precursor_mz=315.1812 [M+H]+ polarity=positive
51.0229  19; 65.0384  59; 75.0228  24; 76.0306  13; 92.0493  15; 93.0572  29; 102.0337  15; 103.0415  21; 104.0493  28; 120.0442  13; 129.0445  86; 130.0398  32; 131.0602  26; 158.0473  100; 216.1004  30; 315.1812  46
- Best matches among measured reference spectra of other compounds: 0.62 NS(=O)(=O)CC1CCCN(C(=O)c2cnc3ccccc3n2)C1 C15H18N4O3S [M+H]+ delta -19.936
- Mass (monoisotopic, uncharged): 314.1743
- Provide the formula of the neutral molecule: C17H22N4O2
- In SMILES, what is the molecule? CC(C)CC(=O)Nc1ccc(Nc2cc(OC)nc(C)n2)cc1
- MS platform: Orbitrap ID-X, MSn scans merged into one pseudo-MS2
- Collision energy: merged NCE 20/40/60
